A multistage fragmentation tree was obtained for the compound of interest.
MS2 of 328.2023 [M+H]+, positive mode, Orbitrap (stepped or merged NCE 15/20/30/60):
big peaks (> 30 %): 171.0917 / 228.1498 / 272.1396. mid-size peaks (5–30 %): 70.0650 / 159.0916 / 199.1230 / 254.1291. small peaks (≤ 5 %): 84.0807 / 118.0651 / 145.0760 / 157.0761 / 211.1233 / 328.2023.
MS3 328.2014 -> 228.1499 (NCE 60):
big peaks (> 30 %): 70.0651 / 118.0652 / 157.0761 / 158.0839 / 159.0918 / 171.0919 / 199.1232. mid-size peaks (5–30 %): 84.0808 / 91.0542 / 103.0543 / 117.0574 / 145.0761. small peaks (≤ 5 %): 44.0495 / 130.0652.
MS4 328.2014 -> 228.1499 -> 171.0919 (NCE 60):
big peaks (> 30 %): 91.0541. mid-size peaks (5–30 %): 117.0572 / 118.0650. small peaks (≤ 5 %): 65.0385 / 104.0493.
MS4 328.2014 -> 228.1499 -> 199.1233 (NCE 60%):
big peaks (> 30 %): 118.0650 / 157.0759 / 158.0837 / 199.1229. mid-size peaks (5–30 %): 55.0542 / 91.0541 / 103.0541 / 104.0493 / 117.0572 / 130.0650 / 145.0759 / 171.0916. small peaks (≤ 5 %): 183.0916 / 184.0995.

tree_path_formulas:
C19H26N3O2+ -(C5H8O2)-> C14H18N3+ -(C3H7N)-> C11H11N2+
C19H26N3O2+ -(C5H8O2)-> C14H18N3+ -(CH3N)-> C13H15N2+
Formula: C19H25N3O2
Name: tert-Butyl 3-(4-phenyl-1H-imidazol-2-yl)piperidine-1-carboxylate
Smiles: CC(C)(C)OC(=O)N1CCCC(c2ncc(-c3ccccc3)[nH]2)C1
